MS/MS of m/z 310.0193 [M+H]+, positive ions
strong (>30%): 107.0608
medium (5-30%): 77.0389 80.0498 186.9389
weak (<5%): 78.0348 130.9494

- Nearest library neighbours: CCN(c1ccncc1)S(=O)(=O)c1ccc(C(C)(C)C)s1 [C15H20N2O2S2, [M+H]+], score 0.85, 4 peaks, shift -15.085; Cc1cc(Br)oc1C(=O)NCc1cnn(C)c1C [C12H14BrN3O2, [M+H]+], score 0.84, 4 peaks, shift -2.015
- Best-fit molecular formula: C12H12BrN3O2
- MS2 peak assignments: 186.9389 C6H4BrO2+; 130.9494 C4H4Br+; 107.0608 C6H7N2+; 80.0498 C5H6N+
- Which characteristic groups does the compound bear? amide, furan, aryl bromide
- Annotated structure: Cc1cc(Br)oc1C(=O)NCCc1ccnnc1
- What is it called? 5-bromo-3-methyl-N-[2-(pyridazin-4-yl)ethyl]furan-2-carboxamide
- Which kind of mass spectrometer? Bruker timsTOF Pro 2
- CE: 60 eV
- CCS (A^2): 164.9
